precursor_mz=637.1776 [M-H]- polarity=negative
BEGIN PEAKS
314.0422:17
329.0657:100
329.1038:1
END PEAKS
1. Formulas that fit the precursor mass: C29H34O16 (+0.3 ppm), C43H22N6O (-1.0 ppm), C23H35F4N2O12P (-2.3 ppm), C23H32F2N6O11S (+4.8 ppm); 540 CHNOPSFCl formulas within 5 ppm
2. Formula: C29H34O16
3. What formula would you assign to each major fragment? 329.0657 C17H13O7-, 314.0422 C16H10O7-
4. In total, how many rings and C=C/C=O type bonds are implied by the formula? 13
5. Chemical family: Phenylpropanoids and polyketides / Flavonoids
6. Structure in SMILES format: COc1cc(O)c2c(=O)c(OC3OC(COC4OC(C)C(O)C(O)C4O)C(O)C(O)C3O)c(-c3ccc(OC)c(O)c3)oc2c1
7. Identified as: Ombuoside
8. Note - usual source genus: Gynostemma
9. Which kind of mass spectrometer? Orbitrap ID-X
10. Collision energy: NCE 30%
